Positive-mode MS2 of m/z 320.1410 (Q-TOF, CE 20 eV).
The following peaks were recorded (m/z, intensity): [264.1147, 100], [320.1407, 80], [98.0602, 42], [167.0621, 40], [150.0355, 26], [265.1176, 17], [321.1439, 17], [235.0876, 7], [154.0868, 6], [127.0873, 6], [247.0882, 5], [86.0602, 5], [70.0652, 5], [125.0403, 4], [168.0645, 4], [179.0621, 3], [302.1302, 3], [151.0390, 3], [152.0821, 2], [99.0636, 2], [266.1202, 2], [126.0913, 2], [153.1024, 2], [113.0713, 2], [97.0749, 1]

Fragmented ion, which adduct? [M+H]+. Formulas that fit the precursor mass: C16H18FN3O3 (+1.6 ppm), C13H23Cl2N5 (+2.1 ppm), C11H18F5N3O2 (+5.7 ppm), C11H24F2NO5P (-7.2 ppm); 44 CHNOPSFCl formulas within 10 ppm. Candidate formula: C16H18FN3O3. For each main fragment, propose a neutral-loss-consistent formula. 264.1147 C13H15FN3O2+, 167.0621 C8H8FN2O+, 98.0602 C5H8NO+. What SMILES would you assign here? CCC(=O)N1CCC(c2nc(COc3cccc(F)c3)no2)C1.
